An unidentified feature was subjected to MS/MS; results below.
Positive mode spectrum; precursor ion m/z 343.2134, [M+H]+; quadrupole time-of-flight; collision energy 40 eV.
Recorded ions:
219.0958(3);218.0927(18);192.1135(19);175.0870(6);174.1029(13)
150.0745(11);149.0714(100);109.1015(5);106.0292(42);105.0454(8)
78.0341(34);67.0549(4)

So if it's [M+H]+, the molecule itself is 343.2134 - 1.0073 = 342.2061 Da.
33 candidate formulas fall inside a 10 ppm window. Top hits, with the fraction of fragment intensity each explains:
C19H26N4O2 +1.6 ppm, 93%
C16H27FN4O3 -1.7 ppm, 79%
C17H31N2O3P -3.2 ppm, 72%
C12H23FN10O +6.1 ppm, 86%
C16H30N4O2S -8.3 ppm, 79%
Fragment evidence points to C19H26N4O2; deviation +1.6 ppm, 9 rings plus double bonds.
Fragment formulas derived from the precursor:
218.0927 C11H12N3O2+, loss of C8H15N
192.1135 C10H14N3O+, loss of C9H13NO
175.0870 C10H11N2O+, loss of C9H16N2O
174.1029 C10H12N3+, loss of C9H15NO2
149.0714 C8H9N2O+, loss of C11H18N2O
109.1015 C8H13+, loss of C11H14N4O2
106.0292 C6H4NO+, loss of C13H23N3O
105.0454 C6H5N2+, loss of C13H22N2O2
78.0341 C5H4N+, loss of C14H23N3O2
Give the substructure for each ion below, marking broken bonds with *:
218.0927 *C(=O)N1CCN(C(=O)c2ccccn2)CC1
192.1135 *N1CCN(C(=O)c2ccccn2)CC1
175.0870 *CCN(CC*)C(=O)c1ccccn1
109.1015 *CCC1=CCCCC1
Taken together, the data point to O=C(NCCC1=CCCCC1)N1CCN(C(=O)c2ccccn2)CC1 (C19H26N4O2).
